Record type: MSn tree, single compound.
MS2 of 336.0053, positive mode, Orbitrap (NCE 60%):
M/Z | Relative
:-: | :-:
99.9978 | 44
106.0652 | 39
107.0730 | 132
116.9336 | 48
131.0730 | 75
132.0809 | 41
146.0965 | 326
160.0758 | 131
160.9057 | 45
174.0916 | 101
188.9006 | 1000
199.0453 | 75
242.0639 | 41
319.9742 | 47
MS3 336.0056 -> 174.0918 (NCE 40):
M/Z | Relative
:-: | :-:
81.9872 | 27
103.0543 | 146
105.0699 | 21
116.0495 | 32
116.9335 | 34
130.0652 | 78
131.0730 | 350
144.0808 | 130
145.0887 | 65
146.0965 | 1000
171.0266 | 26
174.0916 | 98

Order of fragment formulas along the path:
C15H15BrNOS+ -(C4H3BrS)-> C11H12NO+
adduct: [M+H]+
formula: C15H14BrNOS
smiles: CN(C)c1ccc(C=CC(=O)c2ccc(Br)s2)cc1
